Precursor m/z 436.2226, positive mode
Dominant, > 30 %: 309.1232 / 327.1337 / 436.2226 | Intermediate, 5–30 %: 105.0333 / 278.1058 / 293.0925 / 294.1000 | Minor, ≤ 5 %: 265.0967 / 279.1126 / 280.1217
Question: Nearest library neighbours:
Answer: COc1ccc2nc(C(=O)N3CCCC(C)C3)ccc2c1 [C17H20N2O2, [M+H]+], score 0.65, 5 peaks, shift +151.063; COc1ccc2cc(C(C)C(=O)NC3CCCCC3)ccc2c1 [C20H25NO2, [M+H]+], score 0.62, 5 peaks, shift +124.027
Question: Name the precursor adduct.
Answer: [M+H]+
Question: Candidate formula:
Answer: C25H29N3O4
Question: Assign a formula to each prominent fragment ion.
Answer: 309.1232 C18H17N2O3+; 294.1000 C17H14N2O3+; 293.0925 C17H13N2O3+; 280.1217 C17H16N2O2+; 279.1126 C17H15N2O2+; 278.1058 C17H14N2O2+; 265.0967 C16H13N2O2+; 105.0333 C7H5O+
Question: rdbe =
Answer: 13
Question: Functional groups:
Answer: amide, methoxy, aniline nitrogen, benzene ring, pyridine, piperidine
Question: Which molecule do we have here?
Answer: 6,7-DIMETHOXY-N-(4-METHOXYPHENYL)-2-(3-METHYLPIPERIDINE-1-CARBONYL)QUINOLIN-4-AMINE
Question: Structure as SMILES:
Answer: COc1ccc(Nc2cc(C(=O)N3CCCC(C)C3)nc3cc(OC)c(OC)cc23)cc1
Question: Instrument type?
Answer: Orbitrap ID-X
Question: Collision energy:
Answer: 45% (normalized)
